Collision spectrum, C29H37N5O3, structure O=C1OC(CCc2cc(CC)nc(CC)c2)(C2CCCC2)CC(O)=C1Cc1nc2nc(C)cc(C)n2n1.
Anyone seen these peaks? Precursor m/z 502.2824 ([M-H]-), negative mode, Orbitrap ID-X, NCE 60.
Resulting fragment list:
large, > 30 %: [147.067 [C7H7N4-], 148.113 [C10H14N-], 201.078 [C10H9N4O-]]
medium, 5–30 %: [66.009, 105.045, 122.072, 173.083 [C9H9N4-], 186.054 [C9H6N4O-], 199.098 [C11H11N4-], 215.093 [C11H11N4O-], 243.088 [C12H11N4O2-], 297.171 [C17H21N4O-]]
